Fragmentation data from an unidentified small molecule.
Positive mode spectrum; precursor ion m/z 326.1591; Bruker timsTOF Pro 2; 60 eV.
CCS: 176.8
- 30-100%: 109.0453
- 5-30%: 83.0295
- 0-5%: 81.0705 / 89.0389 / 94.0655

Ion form [M+H]+; neutral M computed as 326.1591 - 1.0073 = 325.1518.
30 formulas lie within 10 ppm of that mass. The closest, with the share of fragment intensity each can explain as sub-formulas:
C15H18F3N5 +1.2 ppm, 100%
C17H24FNO2S +2.0 ppm, 100%
C17H21F2NO3 +8.8 ppm, 100%
C14H20FN5O3 -9.8 ppm, 100%
Equally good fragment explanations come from C17H24FNO2S and C15H18F3N5. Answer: C17H24FNO2S, with +2.0 ppm error and RDBE 6.
Taking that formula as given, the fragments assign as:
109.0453 C7H6F+, loss of C10H19NO2S; fluorobenzyl
94.0655 C6H8N+, loss of C11H17FO2S
Substructures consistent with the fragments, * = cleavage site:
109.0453 *Cc1ccc(F)cc1
These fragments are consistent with N-(cyclohexylmethyl)-2-[(4-fluorophenyl)methanesulfinyl]propanamide, C17H24FNO2S (O=C(NCC1CCCCC1)C(C)S(=O)Cc1ccc(F)cc1).
